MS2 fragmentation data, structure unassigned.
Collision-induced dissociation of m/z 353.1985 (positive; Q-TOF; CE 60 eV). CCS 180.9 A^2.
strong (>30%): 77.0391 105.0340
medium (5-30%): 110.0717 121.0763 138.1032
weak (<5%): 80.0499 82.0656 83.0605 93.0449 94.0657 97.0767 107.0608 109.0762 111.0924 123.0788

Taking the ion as [M+H]+, the neutral mass is 353.1985 - 1.0073 = 352.1912 Da.
Taking C20H24N4O2 from the 38 candidates at 10 ppm (+3.7 ppm error, RDBE 11).
Working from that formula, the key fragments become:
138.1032 C7H12N3+, loss of C13H13NO2
121.0763 C7H9N2+, loss of C13H16N2O2
110.0717 C5H8N3+, loss of C15H17NO2
105.0340 C7H5O+, loss of C13H20N4O; benzoyl
77.0391 C6H5+, loss of C14H20N4O2; phenyl
Product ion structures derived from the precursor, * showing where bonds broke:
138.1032 *Nc1c2c(nn1C)CCC2
121.0763 *c1c2c(nn1C)CCC2
105.0340 *C(=O)c1ccccc1
77.0391 *c1ccccc1
Hence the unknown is Cn1nc2c(c1NC(=O)C1CCN(C(=O)c3ccccc3)CC1)CCC2, corresponding to C20H24N4O2.
